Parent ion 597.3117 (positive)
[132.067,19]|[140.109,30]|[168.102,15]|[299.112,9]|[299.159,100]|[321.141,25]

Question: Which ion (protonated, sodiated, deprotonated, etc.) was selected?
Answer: [2M+H]+
Question: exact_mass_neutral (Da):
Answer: 298.1529
Question: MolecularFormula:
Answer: C14H22N2O5
Question: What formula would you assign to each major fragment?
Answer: 299.159 C14H23N2O5+; 168.102 C9H14NO2+; 132.067 C5H10NO3+
Question: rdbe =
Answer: 5
Question: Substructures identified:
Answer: carboxylic acid; amide; morpholine
Question: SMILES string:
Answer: C(NC(C)=O)(C(=O)N1CCOC(C(=O)O)C1)C1CCCC1
Question: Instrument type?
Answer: Bruker timsTOF Pro 2
Question: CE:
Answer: stepped 20/40 eV
